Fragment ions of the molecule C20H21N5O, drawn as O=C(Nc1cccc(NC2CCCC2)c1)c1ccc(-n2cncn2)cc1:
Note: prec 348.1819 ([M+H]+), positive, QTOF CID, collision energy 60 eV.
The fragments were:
moderate (5 to 30%): 92.050 [C6H6N+], 110.060, 117.045 [C7H5N2+], 144.056 [C8H6N3+] | intense (over 30%): 90.034 [C6H4N+], 118.029 [C7H4NO+], 145.040 [C8H5N2O+], 172.051 [C9H6N3O+]
Collision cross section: 198.7
